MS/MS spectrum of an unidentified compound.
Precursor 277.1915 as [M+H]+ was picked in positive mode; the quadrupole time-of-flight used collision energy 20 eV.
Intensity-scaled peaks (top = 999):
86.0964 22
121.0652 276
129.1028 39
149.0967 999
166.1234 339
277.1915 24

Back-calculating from [M+H]+, 277.1915 - 1.0073 yields a neutral mass of 276.1842 Da.
7 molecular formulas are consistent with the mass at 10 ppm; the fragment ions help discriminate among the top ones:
C16H24N2O2 +1.6 ppm, 100%
C13H25FN2O3 -2.5 ppm, 4%
C9H21FN8O +7.2 ppm, 84%
The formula C16H24N2O2 best accounts for the observed fragments, at +1.6 ppm and RDBE 6.
Fragment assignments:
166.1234 C10H16NO+, loss of C6H9NO
149.0967 C10H13O+, loss of C6H12N2O
129.1028 C6H13N2O+, loss of C10H12O
121.0652 C8H9O+, loss of C8H16N2O
Which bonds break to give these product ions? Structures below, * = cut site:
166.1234 *NC(C)Cc1cccc(OC)c1
149.0967 *C(C)Cc1cccc(OC)c1
129.1028 *NC(=O)NC1CC(C)C1
121.0652 *Cc1cccc(OC)c1
Match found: C16H24N2O2 / COc1cccc(CC(C)NC(=O)NC2CC(C)C2)c1
